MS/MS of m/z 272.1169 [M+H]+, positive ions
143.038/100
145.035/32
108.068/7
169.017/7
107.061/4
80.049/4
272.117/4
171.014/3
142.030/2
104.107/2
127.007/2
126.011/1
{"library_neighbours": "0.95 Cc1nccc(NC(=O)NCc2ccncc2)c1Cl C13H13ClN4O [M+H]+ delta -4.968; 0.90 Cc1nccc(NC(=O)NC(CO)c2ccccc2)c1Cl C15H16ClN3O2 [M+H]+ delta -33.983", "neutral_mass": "271.1088", "candidate_formulas": "C7H15F2N5O4 (+1.5 ppm), C12H18ClN3O2 (+3.2 ppm), C10H14FN5O3 (+5.7 ppm), C8H16F3N5S (+6.5 ppm), C9H22ClN3O2S (-9.2 ppm); 21 CHNOPSFCl formulas within 10 ppm", "formula": "C12H18ClN3O2", "fragments": "169.017 C7H6ClN2O+; 143.038 C6H8ClN2+; 108.068 C6H8N2+", "smiles": "Cc1nccc(NC(=O)NC(CO)C(C)C)c1Cl", "instrument": "Bruker timsTOF Pro 2", "collision_energy": "stepped 20/40/60 eV", "ccs": "162.5"}
